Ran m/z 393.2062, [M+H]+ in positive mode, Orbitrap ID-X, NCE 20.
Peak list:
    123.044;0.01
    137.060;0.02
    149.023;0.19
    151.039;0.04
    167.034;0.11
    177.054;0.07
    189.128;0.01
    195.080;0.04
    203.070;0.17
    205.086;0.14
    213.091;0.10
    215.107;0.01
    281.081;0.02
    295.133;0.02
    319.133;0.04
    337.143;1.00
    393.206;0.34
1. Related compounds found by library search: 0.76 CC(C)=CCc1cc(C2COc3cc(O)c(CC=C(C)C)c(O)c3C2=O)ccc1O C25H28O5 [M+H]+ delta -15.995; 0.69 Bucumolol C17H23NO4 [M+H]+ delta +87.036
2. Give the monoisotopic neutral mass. 392.1988
3. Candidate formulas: C25H28O4 (+0.4 ppm), C13H29ClN10S (+0.9 ppm), C18H25F5N4 (-2.6 ppm); 42 CHNOPSFCl formulas within 5 ppm
4. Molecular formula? C25H28O4
5. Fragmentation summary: 337.143 C21H21O4+; 319.133 C21H19O3+; 213.091 C14H13O2+; 205.086 C12H13O3+; 203.070 C12H11O3+; 177.054 C10H9O3+; 151.039 C8H7O3+; 149.023 C8H5O3+
6. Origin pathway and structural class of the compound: Shikimates and Phenylpropanoids; Flavonoids
7. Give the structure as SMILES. c1cc(C2CC(=O)c3ccc(O)c(CC=C(C)C)c3O2)cc(CC=C(C)C)c1O
8. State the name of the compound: Glabrol
9. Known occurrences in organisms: Glycyrrhiza glabra, Sophora jaubertii, Sophora alopecuroides, Glycyrrhiza inflata and others
